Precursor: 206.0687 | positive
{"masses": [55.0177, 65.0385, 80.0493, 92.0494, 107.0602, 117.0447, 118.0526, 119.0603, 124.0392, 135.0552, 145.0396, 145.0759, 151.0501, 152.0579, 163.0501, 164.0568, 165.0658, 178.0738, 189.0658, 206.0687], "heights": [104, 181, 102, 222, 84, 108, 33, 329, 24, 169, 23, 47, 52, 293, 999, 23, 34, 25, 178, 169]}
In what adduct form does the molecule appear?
[M]+
Which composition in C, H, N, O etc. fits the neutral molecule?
C10H10N2O3
Which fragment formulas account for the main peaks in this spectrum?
189.0658 C10H9N2O2+, 163.0501 C8H7N2O2+, 152.0579 C7H8N2O2+, 119.0603 C7H7N2+, 92.0494 C6H6N+
Functional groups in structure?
carboxylic acid, lactam, aniline nitrogen, benzene ring
Structure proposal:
O=C1CCNc2ccc(C(=O)O)cc2N1
Instrument:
Orbitrap ID-X, MSn scans merged into one pseudo-MS2
Which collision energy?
NCE 20/30/40/60 merged
